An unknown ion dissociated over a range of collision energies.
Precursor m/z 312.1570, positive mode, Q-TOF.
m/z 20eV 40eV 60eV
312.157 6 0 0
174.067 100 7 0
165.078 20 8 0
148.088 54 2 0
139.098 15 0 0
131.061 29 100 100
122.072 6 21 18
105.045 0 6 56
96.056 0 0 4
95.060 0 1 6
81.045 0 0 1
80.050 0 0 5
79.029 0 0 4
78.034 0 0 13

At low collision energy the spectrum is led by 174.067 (C9H8N3O+); at high energy, 131.061 (C8H7N2+) takes over.
Adduct	[M+H]+
Fragments	174.067 C9H8N3O+, 165.078 C7H9N4O+, 148.088 C8H10N3+, 139.098 C6H11N4+, 131.061 C8H7N2+, 122.072 C6H8N3+, 105.045 C6H5N2+
Formula	C15H17N7O
Smiles	O=C(NCCNc1ncccn1)NCc1cn2ccccc2n1
